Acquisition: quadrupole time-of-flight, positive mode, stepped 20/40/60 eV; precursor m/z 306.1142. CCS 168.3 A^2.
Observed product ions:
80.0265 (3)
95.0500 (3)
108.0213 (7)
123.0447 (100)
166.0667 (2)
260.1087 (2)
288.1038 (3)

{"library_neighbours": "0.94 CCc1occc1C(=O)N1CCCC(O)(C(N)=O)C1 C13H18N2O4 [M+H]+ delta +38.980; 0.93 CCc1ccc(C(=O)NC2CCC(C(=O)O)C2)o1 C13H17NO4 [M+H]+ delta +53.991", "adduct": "[M+H]+", "formula": "C16H16FNO4", "smiles": "CCc1occc1C(=O)NCC(C(=O)O)c1ccc(F)cc1", "name": "3-[(2-ethylfuran-3-yl)formamido]-2-(4-fluorophenyl)propanoic acid"}
